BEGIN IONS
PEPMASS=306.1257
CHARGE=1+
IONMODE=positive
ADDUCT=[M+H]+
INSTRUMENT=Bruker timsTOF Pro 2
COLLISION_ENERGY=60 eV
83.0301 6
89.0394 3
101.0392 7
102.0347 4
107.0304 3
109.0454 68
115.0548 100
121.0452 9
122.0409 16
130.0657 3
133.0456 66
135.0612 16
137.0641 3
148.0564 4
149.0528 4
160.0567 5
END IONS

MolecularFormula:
C15H16FN3O3
Please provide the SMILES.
O=C(CO)NCCc1nc(C2(c3ccccc3F)CC2)no1
